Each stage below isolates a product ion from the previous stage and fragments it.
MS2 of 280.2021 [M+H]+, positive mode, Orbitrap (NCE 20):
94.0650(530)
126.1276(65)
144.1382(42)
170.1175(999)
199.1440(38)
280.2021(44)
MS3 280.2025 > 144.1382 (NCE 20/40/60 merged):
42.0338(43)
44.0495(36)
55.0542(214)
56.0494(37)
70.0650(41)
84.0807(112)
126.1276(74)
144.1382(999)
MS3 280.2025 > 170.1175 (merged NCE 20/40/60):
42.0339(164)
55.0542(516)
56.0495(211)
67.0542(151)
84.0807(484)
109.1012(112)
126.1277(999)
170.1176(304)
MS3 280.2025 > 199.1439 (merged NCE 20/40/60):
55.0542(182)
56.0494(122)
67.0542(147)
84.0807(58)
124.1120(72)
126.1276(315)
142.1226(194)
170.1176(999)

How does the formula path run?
C15H26N3O2+ -(C7H8N2O)-> C8H18NO+
C15H26N3O2+ -(C6H10N2)-> C9H16NO2+
C15H26N3O2+ -(C5H7N)-> C10H19N2O2+
Q: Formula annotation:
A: C15H25N3O2
Q: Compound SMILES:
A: CCC1(CO)CCN(C(=O)NCc2cccn2C)CC1
